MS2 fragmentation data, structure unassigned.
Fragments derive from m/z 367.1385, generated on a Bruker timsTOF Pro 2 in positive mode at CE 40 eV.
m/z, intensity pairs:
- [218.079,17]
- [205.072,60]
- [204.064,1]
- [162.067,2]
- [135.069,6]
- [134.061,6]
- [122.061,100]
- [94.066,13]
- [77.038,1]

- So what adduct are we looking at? [M+H]+
- Deduce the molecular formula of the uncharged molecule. C17H17F3N4O2
- Double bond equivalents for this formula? 10
- Proposed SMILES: Cc1ccc(NCc2cc(-c3cnn(C)c3)no2)c(OCC(F)(F)F)c1
